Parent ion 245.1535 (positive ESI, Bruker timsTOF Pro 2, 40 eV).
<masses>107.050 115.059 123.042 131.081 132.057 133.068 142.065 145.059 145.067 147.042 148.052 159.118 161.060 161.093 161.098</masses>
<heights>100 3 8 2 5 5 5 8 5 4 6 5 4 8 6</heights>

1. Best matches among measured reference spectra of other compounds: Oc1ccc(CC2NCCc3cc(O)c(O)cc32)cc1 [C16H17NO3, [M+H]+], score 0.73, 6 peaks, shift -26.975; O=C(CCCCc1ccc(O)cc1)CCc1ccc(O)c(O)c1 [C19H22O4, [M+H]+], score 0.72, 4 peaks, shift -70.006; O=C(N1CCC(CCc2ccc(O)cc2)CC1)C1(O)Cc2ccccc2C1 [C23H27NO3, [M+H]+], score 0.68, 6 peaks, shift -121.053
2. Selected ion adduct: [M+H-H2O]+
3. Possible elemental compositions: C16H22O3 (-0.4 ppm), C14H24F2S (+0.4 ppm), C10H23N4O2P (+3.5 ppm), C12H18N6O (+9.8 ppm); 10 CHNOPSFCl formulas within 10 ppm
4. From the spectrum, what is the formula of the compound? C16H22O3
5. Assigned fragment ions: 161.098 C11H13O+; 161.060 C10H9O2+; 159.118 C12H15+; 148.052 C9H8O2+; 145.067 C10H9O+; 132.057 C9H8O+; 107.050 C7H7O+
6. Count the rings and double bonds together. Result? 6
7. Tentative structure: CC(C)COc1ccc(C2(C(=O)O)CCCC2)cc1
